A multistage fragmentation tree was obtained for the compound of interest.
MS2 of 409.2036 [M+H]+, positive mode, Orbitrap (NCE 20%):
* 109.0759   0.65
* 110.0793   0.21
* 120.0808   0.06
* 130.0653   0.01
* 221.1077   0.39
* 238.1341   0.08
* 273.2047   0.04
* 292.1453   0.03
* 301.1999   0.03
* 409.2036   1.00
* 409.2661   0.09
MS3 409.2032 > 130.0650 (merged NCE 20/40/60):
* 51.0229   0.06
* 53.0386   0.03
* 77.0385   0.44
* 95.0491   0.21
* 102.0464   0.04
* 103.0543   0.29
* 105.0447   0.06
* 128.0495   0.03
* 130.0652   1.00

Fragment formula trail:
C26H25N4O+ -(C17H17N3O)-> C9H8N+
1. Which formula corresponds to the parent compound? C26H24N4O
2. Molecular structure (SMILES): O=C(CCn1ccc2ccccc21)NC(Cc1ccccc1)c1nc2ccccc2[nH]1
